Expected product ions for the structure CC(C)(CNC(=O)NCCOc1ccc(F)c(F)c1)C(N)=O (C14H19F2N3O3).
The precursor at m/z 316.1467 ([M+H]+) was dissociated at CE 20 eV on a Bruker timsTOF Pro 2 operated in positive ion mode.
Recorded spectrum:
strong (>30%): 299.1207 [C14H17F2N2O3+] 169.0976 [C8H13N2O2+]
medium (5-30%): 271.1262 [C13H17F2N2O2+] 174.0731 [C8H10F2NO+] 117.1024 [C5H13N2O+] 143.0818 [C6H11N2O2+] 100.0762 [C5H10NO+]
weak (<5%): 98.0601 [C5H8NO+]
